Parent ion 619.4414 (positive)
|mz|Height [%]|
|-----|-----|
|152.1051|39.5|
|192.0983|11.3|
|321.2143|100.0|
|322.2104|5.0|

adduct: [2M+Na]+
formula: C16H30N2O3
fragments: 321.2143 C16H30N2NaO3+, 152.1051 C7H15NNaO+
name: 1-[(2-hydroxycyclopentyl)methyl]-1-methyl-3-[4-(oxolan-2-yl)butan-2-yl]urea
smiles: CC(CCC1CCCO1)NC(=O)N(C)CC1CCCC1O
instrument: Bruker timsTOF Pro 2
collision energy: 60 eV
ccs: 247.1
